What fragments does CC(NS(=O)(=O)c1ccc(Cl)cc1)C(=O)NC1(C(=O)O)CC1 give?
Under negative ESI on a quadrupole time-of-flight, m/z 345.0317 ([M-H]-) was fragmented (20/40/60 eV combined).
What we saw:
strong (>30%): 174.9628
medium (5-30%): 100.0396 110.9999 169.0616 189.9733 301.0415 345.0316
weak (<5%): 126.0112 126.9948 215.9892
